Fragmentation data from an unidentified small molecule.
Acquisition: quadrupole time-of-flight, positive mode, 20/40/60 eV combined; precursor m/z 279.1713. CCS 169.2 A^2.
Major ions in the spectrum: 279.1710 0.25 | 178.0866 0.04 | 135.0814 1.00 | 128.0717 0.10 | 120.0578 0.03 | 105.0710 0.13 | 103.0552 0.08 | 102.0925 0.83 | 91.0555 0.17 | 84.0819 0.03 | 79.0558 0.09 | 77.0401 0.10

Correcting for [M+H]+, the parent compound comes out at 279.1713 - 1.0073 = 278.1640 Da.
There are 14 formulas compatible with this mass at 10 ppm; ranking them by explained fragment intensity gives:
C15H22N2O3 +3.5 ppm, 100%
C8H19FN8O2 +9.1 ppm, 85%
C13H19FN6 -5.4 ppm, 63%
C12H23FN2O4 -0.6 ppm, 44%
Formula C15H22N2O3 matches the most product ion signal (+3.5 ppm, 6 rings plus double bonds).
Identify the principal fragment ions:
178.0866 C10H12NO2+, loss of C5H11NO
135.0814 C9H11O+, loss of C6H12N2O2
128.0717 C6H10NO2+, loss of C9H13NO
105.0710 C8H9+, loss of C7H14N2O3
103.0552 C8H7+, loss of C7H16N2O3
102.0925 C5H12NO+, loss of C10H11NO2
91.0555 C7H7+, loss of C8H16N2O3; benzyl/tropylium
79.0558 C6H7+, loss of C9H16N2O3
77.0401 C6H5+, loss of C9H18N2O3; phenyl
Fragmentation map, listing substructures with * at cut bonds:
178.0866 *C(=O)NCc1cc(C)cc(OC)c1
135.0814 *Cc1cc(C)cc(OC)c1
128.0717 *C(=O)N1CCOCC1C
105.0710 *Cc1cc(*)cc(C)c1
Annotated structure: N-[(3-methoxy-5-methylphenyl)methyl]-3-methylmorpholine-4-carboxamide (C15H22N2O3), COc1cc(C)cc(CNC(=O)N2CCOCC2C)c1
